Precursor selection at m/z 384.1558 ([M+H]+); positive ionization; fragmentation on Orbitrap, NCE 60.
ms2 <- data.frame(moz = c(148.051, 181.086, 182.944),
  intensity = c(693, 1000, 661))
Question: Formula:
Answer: C20H21N3O5
Question: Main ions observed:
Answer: 181.086 C10H13O3+
Question: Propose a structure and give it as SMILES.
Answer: COc1cc(CNC(=O)c2nn(C)c(=O)c3ccccc23)cc(OC)c1OC
